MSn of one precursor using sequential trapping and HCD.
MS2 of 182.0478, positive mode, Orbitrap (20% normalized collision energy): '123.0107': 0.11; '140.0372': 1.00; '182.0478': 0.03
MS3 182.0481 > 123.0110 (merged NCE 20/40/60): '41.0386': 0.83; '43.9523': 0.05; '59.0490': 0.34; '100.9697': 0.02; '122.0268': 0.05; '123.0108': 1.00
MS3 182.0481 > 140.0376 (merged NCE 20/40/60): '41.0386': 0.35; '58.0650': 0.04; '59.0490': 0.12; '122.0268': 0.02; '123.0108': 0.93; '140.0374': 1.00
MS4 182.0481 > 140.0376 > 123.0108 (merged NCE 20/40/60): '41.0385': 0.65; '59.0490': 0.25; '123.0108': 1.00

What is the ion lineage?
C5H12NO4S+ -(C2H5NO)-> C3H7O3S+
C5H12NO4S+ -(C2H2O)-> C3H10NO3S+ -(H3N)-> C3H7O3S+
- Ionization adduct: [M+H]+
- Candidate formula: C5H11NO4S
- Class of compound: Organosulfonic acids and derivatives
- Structure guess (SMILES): C(CCS(=O)(=O)O)NC(C)=O
- Proper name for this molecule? Acamprosate
